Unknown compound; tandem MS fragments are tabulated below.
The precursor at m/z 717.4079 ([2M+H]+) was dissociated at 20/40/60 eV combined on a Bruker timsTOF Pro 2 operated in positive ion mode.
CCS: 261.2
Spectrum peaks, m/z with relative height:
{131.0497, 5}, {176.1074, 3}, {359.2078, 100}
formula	C19H26N4O3
groups	amide, tertiary amine, benzene ring
smiles	Cc1noc(C2(NC(=O)c3ccc(CCN(C)C)cc3)CCOCC2)n1
